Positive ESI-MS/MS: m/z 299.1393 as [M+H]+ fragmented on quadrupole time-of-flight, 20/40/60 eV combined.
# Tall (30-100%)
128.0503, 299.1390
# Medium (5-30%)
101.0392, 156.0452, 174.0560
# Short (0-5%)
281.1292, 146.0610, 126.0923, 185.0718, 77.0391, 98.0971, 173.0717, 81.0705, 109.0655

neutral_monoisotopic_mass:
298.1317
Main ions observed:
281.1292 C17H17N2O2+, 156.0452 C10H6NO+, 128.0503 C9H6N+
What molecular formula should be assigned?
C17H18N2O3
Ring/double-bond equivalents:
10
Identify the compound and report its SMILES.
CC1CCC(C(=O)O)CN1C(=O)c1ccc2ccccc2n1
